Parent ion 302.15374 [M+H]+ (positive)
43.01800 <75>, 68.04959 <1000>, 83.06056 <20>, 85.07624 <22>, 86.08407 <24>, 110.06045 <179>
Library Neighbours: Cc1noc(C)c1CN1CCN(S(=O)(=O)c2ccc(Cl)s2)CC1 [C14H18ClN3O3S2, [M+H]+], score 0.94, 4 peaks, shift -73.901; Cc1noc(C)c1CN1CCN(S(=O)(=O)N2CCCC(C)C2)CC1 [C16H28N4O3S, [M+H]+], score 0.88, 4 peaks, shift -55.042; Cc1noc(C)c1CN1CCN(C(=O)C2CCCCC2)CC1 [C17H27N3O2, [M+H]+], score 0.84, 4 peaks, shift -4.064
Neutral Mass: 301.1460
Formula: C13H23N3O3S
Fragments: 110.06045 C6H8NO+; 68.04959 C4H6N+
Groups: tertiary amine, sulfonamide, piperazine
Smiles: C(CC)S(=O)(=O)N1CCN(Cc2c(C)noc2C)CC1
Instrument: Orbitrap ID-X
Collision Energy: NCE 60%
